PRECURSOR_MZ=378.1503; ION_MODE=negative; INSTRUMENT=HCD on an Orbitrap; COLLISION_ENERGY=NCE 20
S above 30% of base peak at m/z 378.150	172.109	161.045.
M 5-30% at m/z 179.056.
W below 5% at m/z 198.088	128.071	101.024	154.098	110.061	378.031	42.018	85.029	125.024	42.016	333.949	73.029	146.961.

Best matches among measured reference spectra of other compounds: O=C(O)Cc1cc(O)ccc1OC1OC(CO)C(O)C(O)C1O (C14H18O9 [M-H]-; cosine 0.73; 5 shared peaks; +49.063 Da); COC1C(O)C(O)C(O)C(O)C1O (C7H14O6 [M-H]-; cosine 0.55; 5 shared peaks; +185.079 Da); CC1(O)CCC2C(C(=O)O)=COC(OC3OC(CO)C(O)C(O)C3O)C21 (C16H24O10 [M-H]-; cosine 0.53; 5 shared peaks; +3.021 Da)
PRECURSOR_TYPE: [M-H]-
Based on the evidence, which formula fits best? C14H25N3O9
Assign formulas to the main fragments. 198.088 C8H12N3O3-, 179.056 C6H11O6-, 172.109 C7H14N3O2-, 161.045 C6H9O5-, 128.071 C6H10NO2-
In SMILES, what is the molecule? CC1OC(OC2C(O)C(O)C(O)C(O)C2O)C(N)CC1N=C(N)C(=O)O
What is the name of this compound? Kasuminl
Genus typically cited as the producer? Streptomyces
